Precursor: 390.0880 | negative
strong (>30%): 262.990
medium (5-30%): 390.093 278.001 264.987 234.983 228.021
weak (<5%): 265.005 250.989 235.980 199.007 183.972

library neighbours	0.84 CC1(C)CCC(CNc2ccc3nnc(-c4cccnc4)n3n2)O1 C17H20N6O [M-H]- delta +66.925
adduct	[M-H]-
neutral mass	391.0967
formula	C18H19Cl2N5O
fragments	278.001 C11H6Cl2N5-; 262.990 C11H5Cl2N4-
rdbe	11
smiles	CC1CC(CNc2ccc3nnc(-c4cc(Cl)cc(Cl)c4)n3n2)CCO1
instrument	Bruker timsTOF Pro 2
collision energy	40 eV
ccs	190.8
